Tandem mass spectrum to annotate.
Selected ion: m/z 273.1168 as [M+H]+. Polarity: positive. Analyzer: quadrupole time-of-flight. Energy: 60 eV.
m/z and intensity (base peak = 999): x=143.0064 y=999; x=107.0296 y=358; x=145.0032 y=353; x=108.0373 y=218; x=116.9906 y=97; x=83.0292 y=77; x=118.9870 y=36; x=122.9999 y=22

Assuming [M+H]+, what neutral mass results? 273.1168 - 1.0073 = 272.1095 Da.
Formula: C13H18ClFN2O, +1.3 ppm, RDBE 5 (one of 26 candidates at 10 ppm).
Top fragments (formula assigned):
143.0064 C7H5ClF+, loss of C6H14N2O
108.0373 C7H5F+, loss of C6H14ClN2O
107.0296 C7H4F+, loss of C6H15ClN2O
Fragmentation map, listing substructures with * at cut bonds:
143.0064 *Cc1cc(F)ccc1Cl
108.0373 *Cc1cc(F)ccc1*
107.0296 *Cc1cc(F)ccc1*
So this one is 2-{[(2-chloro-5-fluorophenyl)methyl]amino}-3,3-dimethylbutanamide, C13H18ClFN2O, with SMILES CC(C)(C)C(NCc1cc(F)ccc1Cl)C(N)=O.
